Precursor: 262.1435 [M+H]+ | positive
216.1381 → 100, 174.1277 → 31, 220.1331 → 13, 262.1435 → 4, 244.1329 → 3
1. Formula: C15H19NO3
2. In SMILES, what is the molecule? CC(=O)NC1(C(=O)O)CCC(c2ccccc2)CC1
3. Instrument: Orbitrap ID-X
4. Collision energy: NCE 15
